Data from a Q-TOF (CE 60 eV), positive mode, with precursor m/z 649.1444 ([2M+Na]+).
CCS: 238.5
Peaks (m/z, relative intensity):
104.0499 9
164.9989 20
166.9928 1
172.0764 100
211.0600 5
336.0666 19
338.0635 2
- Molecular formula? C17H15NO3S
- What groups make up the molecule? sulfone, benzene ring
- Can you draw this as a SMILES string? Cc1oc(-c2ccccc2)nc1CS(=O)(=O)c1ccccc1
- Putative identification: 4-[(benzenesulfonyl)methyl]-5-methyl-2-phenyl-1,3-oxazole
